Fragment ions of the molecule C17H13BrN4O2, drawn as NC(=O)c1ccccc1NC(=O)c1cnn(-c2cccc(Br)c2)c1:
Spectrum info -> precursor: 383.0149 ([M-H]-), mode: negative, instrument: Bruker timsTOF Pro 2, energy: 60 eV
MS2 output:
{"mzs": [78.9178,92.0493,117.0457,141.0455,144.9405,161.0335,169.9613,183.0452,184.0526,220.9713], "intensities": [100.0,2.2,25.7,9.9,2.1,2.8,3.4,3.6,19.3,14.1], "label": ["Br-","C6H6N-","C7H5N2-","C9H5N2-","","C8H5N2O2-","","","C10H6N3O-","C9H6BrN2-"]}
Ion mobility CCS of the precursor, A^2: 196.8
